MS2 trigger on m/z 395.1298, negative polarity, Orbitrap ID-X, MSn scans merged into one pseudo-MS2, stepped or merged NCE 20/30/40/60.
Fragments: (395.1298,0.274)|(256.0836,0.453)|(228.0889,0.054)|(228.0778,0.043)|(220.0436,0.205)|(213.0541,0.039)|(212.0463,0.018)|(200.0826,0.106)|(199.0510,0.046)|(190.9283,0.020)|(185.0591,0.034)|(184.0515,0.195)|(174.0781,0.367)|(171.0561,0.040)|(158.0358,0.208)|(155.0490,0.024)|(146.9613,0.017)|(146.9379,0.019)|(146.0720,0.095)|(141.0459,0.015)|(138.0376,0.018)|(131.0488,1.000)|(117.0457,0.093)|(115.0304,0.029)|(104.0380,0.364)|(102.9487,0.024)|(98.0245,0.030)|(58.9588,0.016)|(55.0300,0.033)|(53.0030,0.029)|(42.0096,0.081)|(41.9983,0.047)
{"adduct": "[M-H]-", "candidate_formulas": "C10H22FN10O2PS (+0.3 ppm), C19H20N6O2S (+0.6 ppm), C12H24ClF3N4O5 (-4.2 ppm), C21H21ClN4O2 (+4.5 ppm), C15H28N2O6S2 (-4.5 ppm); 76 CHNOPSFCl formulas within 5 ppm", "formula": "C19H20N6O2S", "fragments": "256.0836 C12H10N5O2-; 228.0889 C11H10N5O-; 220.0436 C11H10NO2S-; 174.0781 C8H8N5-; 171.0561 C10H7N2O-; 41.9983 CNO-", "smiles": "Cn1nnnc1-c1cccc(NC(=O)CCC(=O)N2CCc3sccc3C2)c1"}
